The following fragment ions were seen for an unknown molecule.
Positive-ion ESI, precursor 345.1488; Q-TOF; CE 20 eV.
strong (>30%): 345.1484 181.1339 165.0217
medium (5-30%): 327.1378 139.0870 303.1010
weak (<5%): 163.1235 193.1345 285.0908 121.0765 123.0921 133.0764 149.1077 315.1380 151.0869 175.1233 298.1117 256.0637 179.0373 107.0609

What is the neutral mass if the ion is [M+H]+? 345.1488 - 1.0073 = 344.1415 Da.
Of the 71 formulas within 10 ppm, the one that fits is C18H21ClN4O (+3.3 ppm, RDBE 10).
Consistent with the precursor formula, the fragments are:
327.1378 C18H20ClN4+, loss of water (H2O)
303.1010 C15H16ClN4O+, loss of propene (C3H6)
181.1339 C10H17N2O+, loss of C8H5ClN2
165.0217 C8H6ClN2+, loss of C10H16N2O
139.0870 C7H11N2O+, loss of C11H11ClN2
Result: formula C18H21ClN4O, SMILES CC(C)n1cc(C2CN(c3c(Cl)cccc3C#N)CC2CO)cn1
